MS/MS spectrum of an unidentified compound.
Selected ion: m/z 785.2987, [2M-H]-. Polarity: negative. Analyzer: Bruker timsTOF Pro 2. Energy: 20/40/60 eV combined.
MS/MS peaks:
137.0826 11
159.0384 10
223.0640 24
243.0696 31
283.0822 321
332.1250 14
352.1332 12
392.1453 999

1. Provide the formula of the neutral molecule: C17H18F3N7O
2. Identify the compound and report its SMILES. FC(F)(F)C1(c2nc(-c3ccncc3)no2)CCN(Cc2n[nH]c(CC)n2)C1
